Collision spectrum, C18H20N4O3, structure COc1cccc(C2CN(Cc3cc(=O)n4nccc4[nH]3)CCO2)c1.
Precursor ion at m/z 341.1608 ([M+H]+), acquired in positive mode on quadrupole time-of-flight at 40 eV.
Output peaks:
mass/charge,Abundance,assignment
84.0561,0.07,
110.0716,0.10,
120.0561,0.50,C6H6N3+
122.0724,0.09,C6H8N3+
123.0559,1.00,
131.0734,0.10,C9H9N+
135.0807,0.07,C9H11O+
146.0718,0.10,
147.0688,0.24,C7H7N4+
148.0540,0.42,C9H8O2+
149.0834,0.09,C7H9N4+
161.0826,0.11,C8H9N4+
162.0920,0.87,C10H12NO+
191.0935,0.65,C9H11N4O+
193.1101,0.15,C9H13N4O+
206.1181,0.11,C12H16NO2+
219.0886,0.08,C10H11N4O2+
230.1181,0.07,
252.1139,0.07,
258.1135,0.09,
